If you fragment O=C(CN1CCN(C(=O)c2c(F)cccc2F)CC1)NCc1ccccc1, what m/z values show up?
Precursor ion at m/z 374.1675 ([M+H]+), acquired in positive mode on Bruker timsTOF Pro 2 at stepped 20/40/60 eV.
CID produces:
strong (>30%): 141.016 [C7H3F2O+] 239.099 [C12H13F2N2O+] 374.168 [C20H22F2N3O2+]
medium (5-30%): 210.073 [C11H10F2NO+] 184.058 [C9H8F2NO+] 113.020 [C6H3F2+]
weak (<5%): 91.055 98.085 [C5H10N2+]
Collision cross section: 197.2
